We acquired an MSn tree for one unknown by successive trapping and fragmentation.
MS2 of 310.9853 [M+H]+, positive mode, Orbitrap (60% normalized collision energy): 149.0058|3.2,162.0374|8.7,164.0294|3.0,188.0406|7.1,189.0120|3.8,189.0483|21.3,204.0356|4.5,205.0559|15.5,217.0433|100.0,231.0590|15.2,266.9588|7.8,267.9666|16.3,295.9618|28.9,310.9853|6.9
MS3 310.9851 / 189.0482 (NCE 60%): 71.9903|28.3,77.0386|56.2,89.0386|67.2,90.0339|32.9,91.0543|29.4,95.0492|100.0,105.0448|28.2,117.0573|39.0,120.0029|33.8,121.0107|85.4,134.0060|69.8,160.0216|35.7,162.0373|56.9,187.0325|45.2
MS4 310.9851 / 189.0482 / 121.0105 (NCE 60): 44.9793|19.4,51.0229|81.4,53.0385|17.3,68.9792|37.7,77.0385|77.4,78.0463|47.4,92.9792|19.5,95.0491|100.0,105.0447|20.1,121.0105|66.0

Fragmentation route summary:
C12H12BrN2OS+, minus C2H3BrO gives C10H9N2S+
FORMULA	C12H11BrN2OS
SMILES	C12=NCCN1C(c1ccc(OC)c(Br)c1)=CS2
